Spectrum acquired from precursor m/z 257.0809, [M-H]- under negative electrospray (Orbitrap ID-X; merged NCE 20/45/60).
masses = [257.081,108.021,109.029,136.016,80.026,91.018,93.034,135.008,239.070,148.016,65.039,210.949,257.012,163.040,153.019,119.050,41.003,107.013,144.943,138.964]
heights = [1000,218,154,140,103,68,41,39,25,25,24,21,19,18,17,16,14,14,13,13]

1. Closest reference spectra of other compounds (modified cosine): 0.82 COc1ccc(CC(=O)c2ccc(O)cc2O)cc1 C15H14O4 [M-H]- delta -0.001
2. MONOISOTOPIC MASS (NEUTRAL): 258.0892
3. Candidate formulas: C10H14F4O3 (+1.0 ppm), C8H11FN6O3 (+2.0 ppm), C8H19FN2O2S2 (+3.8 ppm), C15H14O4 (-4.0 ppm), C6H16FN4O4P (-4.4 ppm); 13 CHNOPSFCl formulas within 5 ppm
4. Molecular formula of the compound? C15H14O4
5. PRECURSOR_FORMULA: C15H13O4-
6. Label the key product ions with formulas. 136.016 C7H4O3-, 109.029 C6H5O2-, 108.021 C6H4O2-
7. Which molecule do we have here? O-Desmethylangolensin
8. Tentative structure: CC(C(=O)c1ccc(O)cc1O)c1ccc(O)cc1
